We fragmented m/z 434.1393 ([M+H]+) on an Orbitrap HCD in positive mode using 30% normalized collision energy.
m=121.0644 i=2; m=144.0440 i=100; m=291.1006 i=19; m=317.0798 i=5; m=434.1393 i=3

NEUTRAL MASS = 433.1306
CANDIDATE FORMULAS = C19H29FNO3PS2 (+2.2 ppm), C23H20ClN5O2 (+3.4 ppm), C15H30Cl2N3O5P (+4.6 ppm), C21H16FN7O3 (+5.0 ppm); 104 CHNOPSFCl formulas within 5 ppm
FORMULA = C23H20ClN5O2
RDBE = 16
SMILES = O=C(c1cc2ccccc2[nH]1)N1CCN(c2ccc(=O)n(-c3ccc(Cl)cc3)n2)CC1
NAME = 2-(4-CHLOROPHENYL)-6-[4-(1H-INDOLE-2-CARBONYL)PIPERAZIN-1-YL]-2,3-DIHYDROPYRIDAZIN-3-ONE
